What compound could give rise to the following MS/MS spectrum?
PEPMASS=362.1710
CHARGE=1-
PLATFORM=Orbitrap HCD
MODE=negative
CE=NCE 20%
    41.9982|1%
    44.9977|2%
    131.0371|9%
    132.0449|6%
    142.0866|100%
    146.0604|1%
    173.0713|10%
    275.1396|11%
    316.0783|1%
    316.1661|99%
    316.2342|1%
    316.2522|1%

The [M+HCOO]- assignment implies a neutral mass of 362.1710 - 44.9982 = 317.1728 Da.
There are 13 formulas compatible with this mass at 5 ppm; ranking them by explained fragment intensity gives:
C17H23N3O3 -3.6 ppm, 99%
C15H25F2N3S -2.9 ppm, 95%
C8H25FN7O3P -4.0 ppm, 92%
C11H24N7O2P -0.4 ppm, 54%
Chosen: C17H23N3O3. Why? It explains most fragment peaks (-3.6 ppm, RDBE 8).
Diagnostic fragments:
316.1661 C17H22N3O3-, loss of formic acid from the adduct (CH2O2)
173.0713 C10H9N2O-, loss of C8H15NO4
142.0866 C7H12NO2-, loss of C11H12N2O3
Structural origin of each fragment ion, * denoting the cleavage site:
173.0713 *Nc1c(C)noc1-c1ccccc1
142.0866 *C(=O)NC(C)(C)C(C)(C)O
Here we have 3-(3-hydroxy-2,3-dimethylbutan-2-yl)-1-(3-methyl-5-phenyl-1,2-oxazol-4-yl)urea, C17H23N3O3, whose SMILES is Cc1noc(-c2ccccc2)c1NC(=O)NC(C)(C)C(C)(C)O.
